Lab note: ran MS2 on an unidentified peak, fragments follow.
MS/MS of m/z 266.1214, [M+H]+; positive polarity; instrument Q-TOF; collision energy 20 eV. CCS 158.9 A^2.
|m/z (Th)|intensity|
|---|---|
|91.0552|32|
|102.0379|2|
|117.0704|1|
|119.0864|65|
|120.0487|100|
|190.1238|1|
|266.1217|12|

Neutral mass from [M+H]+: 266.1214 - 1.0073 = 265.1141 Da.
Q: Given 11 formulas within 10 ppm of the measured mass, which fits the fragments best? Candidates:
C7H19N7S2 -0.8 ppm, 51%
C12H13F2N5 +0.8 ppm, 99%
C14H19NO2S +1.8 ppm, 100%
C9H14F3N5O -3.5 ppm, 98%
C7H16FN7OS +7.6 ppm, 100%
Candidates C14H19NO2S and C7H16FN7OS share identical fragment coverage; final call C14H19NO2S (+1.8 ppm, RDBE 6).
Fragment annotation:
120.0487 C4H10NOS+, loss of C10H10O
119.0864 C9H11+, loss of C5H9NO2S
91.0552 C7H7+, loss of C7H13NO2S; benzyl/tropylium
Structural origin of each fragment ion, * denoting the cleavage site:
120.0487 *N1CCS(=O)CC1
119.0864 *C(CC)c1ccccc1
91.0552 *C(*)c1ccccc1
Pretty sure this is C(C)C(C(=O)N1CCS(=O)CC1)c1ccccc1 - formula checks out as C14H19NO2S.
